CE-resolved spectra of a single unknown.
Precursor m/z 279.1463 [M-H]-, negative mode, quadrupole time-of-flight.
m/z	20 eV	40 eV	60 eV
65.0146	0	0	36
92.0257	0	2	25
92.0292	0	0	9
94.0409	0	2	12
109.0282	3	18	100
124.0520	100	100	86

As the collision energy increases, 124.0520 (C5H6N3O-) gives way to 109.0282 (C6H5O2-) as the dominant ion.
Question: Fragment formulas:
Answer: 124.0520 C5H6N3O-, 109.0282 C6H5O2-, 94.0409 C4H4N3-, 92.0257 C4H2N3-, 65.0146 C3HN2-
Question: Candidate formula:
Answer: C13H20N4O3
Question: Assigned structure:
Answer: N(C(=O)Nc1ccnc(OC)n1)C1CCOC(C)(C)C1
